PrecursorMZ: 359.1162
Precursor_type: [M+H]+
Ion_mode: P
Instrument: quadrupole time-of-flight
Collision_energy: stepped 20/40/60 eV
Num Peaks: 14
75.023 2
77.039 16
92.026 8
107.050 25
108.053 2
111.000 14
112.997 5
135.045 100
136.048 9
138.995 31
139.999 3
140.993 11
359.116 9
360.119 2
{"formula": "C19H19ClN2O3", "groups": "amide; methoxy; benzene ring; piperazine; aryl chloride", "smiles": "COc1cccc(C(=O)N2CCN(C(=O)c3ccccc3Cl)CC2)c1"}
